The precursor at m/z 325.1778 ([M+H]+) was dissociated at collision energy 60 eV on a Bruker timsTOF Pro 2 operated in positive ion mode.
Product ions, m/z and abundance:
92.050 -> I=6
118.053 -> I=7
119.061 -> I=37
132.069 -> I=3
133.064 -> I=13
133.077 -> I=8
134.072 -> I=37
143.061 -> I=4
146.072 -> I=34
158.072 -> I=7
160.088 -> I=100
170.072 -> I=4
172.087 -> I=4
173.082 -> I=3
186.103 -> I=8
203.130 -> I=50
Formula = C17H20N6O
Smiles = O=C(CCn1cccn1)N1CCN(c2nc3ccccc3[nH]2)CC1
